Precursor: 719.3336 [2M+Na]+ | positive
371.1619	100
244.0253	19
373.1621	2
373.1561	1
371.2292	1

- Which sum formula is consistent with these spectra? C18H25ClN4O
- RDBE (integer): 8
- MS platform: Bruker timsTOF Pro 2
- Energy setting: 60 eV
- CCS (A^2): 263.2
